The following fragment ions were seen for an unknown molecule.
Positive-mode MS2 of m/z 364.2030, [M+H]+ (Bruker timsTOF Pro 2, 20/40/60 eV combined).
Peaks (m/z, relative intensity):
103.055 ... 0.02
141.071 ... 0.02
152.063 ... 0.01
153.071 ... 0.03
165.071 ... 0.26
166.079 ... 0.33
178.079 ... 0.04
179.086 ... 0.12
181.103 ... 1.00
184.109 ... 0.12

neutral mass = 363.1947
precursor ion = C22H26N3O2+
fragments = 184.109 C8H14N3O2+; 181.103 C14H13+; 179.086 C14H11+; 166.079 C13H10+; 165.071 C13H9+
formula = C22H25N3O2
rdbe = 12
groups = amide; benzene ring
smiles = CC(C)c1nnc(CCC(=O)NC(C)c2ccc(-c3ccccc3)cc2)o1
